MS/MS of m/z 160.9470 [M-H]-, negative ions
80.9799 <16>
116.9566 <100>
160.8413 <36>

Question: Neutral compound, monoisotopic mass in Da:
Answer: 161.9542
Question: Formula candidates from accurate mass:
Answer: C5H3ClO2S (+0.3 ppm), C4H3O3PS (+1.4 ppm)
Question: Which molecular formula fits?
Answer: C5H3ClO2S
Question: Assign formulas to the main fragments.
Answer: 116.9566 C4H2ClS-; 80.9799 C4HS-
Question: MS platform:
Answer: Orbitrap ID-X
Question: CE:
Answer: NCE 20%
